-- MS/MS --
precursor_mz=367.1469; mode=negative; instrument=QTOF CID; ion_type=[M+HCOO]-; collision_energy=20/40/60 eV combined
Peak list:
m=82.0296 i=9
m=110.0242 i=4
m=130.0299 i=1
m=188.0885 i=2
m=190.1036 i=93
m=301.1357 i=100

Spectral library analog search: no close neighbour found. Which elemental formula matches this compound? C17H20F2N2O2. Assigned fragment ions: 301.1357 C17H18FN2O2-; 190.1036 C12H13FN-; 110.0242 C5H4NO2-; 82.0296 C4H4NO-. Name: N-{[1-(2,6-difluorophenyl)cyclopentyl]methyl}-5-oxopyrrolidine-2-carboxamide. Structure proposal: O=C1CCC(C(=O)NCC2(c3c(F)cccc3F)CCCC2)N1.
